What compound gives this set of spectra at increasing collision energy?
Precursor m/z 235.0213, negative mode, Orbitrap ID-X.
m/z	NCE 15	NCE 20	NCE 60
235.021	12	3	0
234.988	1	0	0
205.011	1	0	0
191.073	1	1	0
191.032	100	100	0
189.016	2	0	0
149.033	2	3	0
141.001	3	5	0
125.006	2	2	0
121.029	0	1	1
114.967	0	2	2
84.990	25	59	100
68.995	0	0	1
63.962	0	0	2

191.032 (C8H6F3O2-) rules the low-energy spectrum, and 84.990 (CF3O-) rules the high-energy one.
Question: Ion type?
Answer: [M-H]-
Question: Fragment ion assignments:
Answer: 191.032 C8H6F3O2-, 84.990 CF3O-
Question: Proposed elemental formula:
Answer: C9H7F3O4
Question: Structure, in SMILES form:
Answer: O=C(O)C(O)c1cccc(OC(F)(F)F)c1
